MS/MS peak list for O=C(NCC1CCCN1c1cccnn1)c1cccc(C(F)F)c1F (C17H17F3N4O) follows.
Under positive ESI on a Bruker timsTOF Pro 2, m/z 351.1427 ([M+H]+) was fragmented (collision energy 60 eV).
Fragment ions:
81.045:23 108.056:77[C5H6N3+] 120.056:27[C6H6N3+] 134.072:30 145.026:54[C7H4F3+] 162.103:32[C9H12N3+] 173.021:100[C8H4F3O+]
